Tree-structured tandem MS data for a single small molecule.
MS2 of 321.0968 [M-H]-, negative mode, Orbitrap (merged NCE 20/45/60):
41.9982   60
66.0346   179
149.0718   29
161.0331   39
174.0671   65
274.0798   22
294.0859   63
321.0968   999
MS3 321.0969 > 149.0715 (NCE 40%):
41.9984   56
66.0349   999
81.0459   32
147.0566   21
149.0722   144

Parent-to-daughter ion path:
C15H12F3N4O- -(C7H3F3N2)-> C8H9N2O-
- Which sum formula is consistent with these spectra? C15H13F3N4O
- What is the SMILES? O=c1[nH]c(C2CC2)nc2c1CN(c1ccc(C(F)(F)F)cn1)C2
